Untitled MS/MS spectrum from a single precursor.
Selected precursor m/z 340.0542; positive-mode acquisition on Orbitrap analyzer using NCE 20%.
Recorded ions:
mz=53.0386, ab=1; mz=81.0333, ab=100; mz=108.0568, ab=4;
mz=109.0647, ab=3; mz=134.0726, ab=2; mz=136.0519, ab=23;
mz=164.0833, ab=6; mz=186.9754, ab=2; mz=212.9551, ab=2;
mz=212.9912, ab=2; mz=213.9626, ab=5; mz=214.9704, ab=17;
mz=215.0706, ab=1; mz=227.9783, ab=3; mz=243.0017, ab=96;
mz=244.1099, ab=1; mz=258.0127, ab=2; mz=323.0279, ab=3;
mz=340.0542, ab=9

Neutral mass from [M+H]+: 340.0542 - 1.0073 = 339.0469 Da.
The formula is C15H18BrNO3 (-0.2 ppm, RDBE 7).
Candidate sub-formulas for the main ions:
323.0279 C15H16BrO3+, loss of ammonia (H3N)
243.0017 C10H12BrO2+, loss of C5H7NO
214.9704 C8H8BrO2+, loss of C7H11NO
213.9626 C8H7BrO2+, loss of C7H12NO
164.0833 C10H12O2+, loss of C5H7BrNO
81.0333 C5H5O+, loss of C10H14BrNO2
Explained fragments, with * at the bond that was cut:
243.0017 *Cc1cc(Br)cc(OC)c1OCC
164.0833 *Cc1cc(*)cc(OC)c1OCC
81.0333 *Cc1ccco1
The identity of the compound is CCOc1c(CNCc2ccco2)cc(Br)cc1OC, formula C15H18BrNO3.
